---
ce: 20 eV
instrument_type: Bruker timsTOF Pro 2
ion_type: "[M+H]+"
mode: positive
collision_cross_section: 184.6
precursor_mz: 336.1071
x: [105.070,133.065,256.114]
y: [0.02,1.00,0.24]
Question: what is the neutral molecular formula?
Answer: C17H18FNO3S
Question: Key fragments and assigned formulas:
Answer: 256.114 C16H15FNO+
Question: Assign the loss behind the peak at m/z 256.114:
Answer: CH4O2S
Question: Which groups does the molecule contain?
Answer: amide; sulfone; benzene ring; aryl fluoride
Question: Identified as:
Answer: N-[3-fluoro-4-(methanesulfonylmethyl)phenyl]-2,3-dimethylbenzamide
Question: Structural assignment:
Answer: Cc1cccc(C(=O)Nc2ccc(CS(C)(=O)=O)c(F)c2)c1C
